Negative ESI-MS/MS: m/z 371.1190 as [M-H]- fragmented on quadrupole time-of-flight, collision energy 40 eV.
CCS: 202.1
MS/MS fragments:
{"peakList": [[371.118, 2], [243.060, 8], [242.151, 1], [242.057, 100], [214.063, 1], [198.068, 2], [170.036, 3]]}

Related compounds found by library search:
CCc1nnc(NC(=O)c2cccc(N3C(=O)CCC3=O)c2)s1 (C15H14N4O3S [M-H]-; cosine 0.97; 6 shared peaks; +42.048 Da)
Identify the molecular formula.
C18H20N4O3S
Unsaturation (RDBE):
11
Proposed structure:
CCC(CC)c1nnc(NC(=O)c2cccc(N3C(=O)CCC3=O)c2)s1
